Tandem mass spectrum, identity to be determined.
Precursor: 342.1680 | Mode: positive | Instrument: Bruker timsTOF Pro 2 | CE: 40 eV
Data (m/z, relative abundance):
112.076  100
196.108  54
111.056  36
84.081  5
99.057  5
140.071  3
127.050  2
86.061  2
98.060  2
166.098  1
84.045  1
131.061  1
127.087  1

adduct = [M+H]+
neutral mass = 341.1600
precursor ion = C16H20N7O2+
fragments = 196.108 C9H14N3O2+, 112.076 C6H10NO+, 111.056 C5H7N2O+, 99.057 C4H7N2O+, 84.081 C5H10N+
formula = C16H19N7O2
rdbe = 11
groups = tertiary amine, benzene ring, morpholine
name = (2R,6R)-2-methyl-6-(5-methyl-1,3,4-oxadiazol-2-yl)-4-[(1-phenyl-1H-1,2,3,4-tetrazol-5-yl)methyl]morpholine
smiles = c1cccc(-n2nnnc2CN2CC(C)OC(c3nnc(C)o3)C2)c1
